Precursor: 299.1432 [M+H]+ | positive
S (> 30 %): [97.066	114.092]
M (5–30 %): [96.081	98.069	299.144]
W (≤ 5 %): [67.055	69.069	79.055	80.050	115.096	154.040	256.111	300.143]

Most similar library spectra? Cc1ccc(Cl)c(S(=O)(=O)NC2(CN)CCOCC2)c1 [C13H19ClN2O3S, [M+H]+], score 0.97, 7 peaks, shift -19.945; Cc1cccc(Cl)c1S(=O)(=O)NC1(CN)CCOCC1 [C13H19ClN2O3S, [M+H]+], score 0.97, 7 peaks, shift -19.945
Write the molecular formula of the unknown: C14H22N2O3S
Peak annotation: 114.092 C6H12NO+; 97.066 C6H9O+; 96.081 C6H10N+; 80.050 C5H6N+; 67.055 C5H7+
Propose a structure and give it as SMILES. CCc1ccccc1S(=O)(=O)NC1(CN)CCOCC1
MS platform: Bruker timsTOF Pro 2
Collision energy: 20 eV
CCS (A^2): 170.5
